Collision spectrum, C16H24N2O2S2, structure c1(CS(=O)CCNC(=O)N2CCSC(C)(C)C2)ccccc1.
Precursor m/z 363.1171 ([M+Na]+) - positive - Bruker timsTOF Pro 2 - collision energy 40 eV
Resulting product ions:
# large
136.061 [C5H9N2NaO+] 177.100 [C8H14N2NaO+] 210.080 [C8H15N2NaOS+] 272.063 [C9H17N2NaO2S2+]
# medium
109.037 [C3H6N2NaO+] 123.053 [C4H8N2NaO+] 150.077 [C6H11N2NaO+] 164.092 [C7H13N2NaO+]
# small
154.017 [C4H7N2NaOS+] 274.056 [C12H15N2NaS2+] 274.064
CCS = 185.7
